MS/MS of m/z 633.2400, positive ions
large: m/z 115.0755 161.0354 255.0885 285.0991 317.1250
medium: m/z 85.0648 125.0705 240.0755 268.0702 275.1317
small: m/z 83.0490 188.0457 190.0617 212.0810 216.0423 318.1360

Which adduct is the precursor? [2M+H]+
What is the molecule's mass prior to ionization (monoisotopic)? 316.1172
From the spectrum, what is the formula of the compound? C15H16N4O4
Putative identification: 4-[3-(4-methoxyoxan-4-yl)-1,2,4-oxadiazol-5-yl]-2,3-dihydro-1H-1,3-benzodiazol-2-one
Structural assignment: COC1(c2noc(-c3cccc4[nH]c(=O)[nH]c34)n2)CCOCC1
MS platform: Bruker timsTOF Pro 2
Energy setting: stepped 20/40/60 eV
CCS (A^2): 239.8
